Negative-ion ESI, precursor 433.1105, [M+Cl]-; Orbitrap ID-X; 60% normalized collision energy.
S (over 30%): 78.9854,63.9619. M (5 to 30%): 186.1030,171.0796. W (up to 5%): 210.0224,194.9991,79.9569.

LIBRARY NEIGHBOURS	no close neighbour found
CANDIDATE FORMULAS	C20H22N4O3S (-0.4 ppm), C11H22F4N4O7 (-3.4 ppm), C17H29ClFO5P (-3.6 ppm), C18H29Cl2FO4 (-4.0 ppm), C25H19FN2O2 (-4.9 ppm); 70 CHNOPSFCl formulas within 5 ppm
FORMULA	C20H22N4O3S
FRAGMENTS	186.1030 C11H12N3-, 78.9854 CH3O2S-, 63.9619 O2S-
SMILES	Cc1nn(C)c(NC(=O)Nc2ccc(CS(C)(=O)=O)cc2)c1-c1ccccc1
